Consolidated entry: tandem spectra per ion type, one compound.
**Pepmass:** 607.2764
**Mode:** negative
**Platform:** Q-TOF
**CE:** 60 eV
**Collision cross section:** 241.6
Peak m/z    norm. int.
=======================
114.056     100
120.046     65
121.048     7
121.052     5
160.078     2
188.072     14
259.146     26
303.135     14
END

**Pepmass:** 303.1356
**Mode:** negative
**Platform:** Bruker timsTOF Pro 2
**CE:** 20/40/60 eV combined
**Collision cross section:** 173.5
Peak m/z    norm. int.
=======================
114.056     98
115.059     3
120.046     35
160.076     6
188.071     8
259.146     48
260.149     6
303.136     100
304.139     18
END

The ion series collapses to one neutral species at 304.1418 from 607.2764 as [2M-H]-, 304.1429 from 303.1356 as [M-H]-.
FORMULA	C16H20N2O4
FRAGMENTS	from the [M-H]- precursor, 259.146 C15H19N2O2-, 188.071 C11H10NO2-, 160.076 C10H10NO-, 120.046 C7H6NO-, 114.056 C5H8NO2-
SMILES	O=C(CCCNC(=O)c1ccccc1)NC(C(=O)O)C1CC1
NAME	2-cyclopropyl-2-[4-(phenylformamido)butanamido]acetic acid
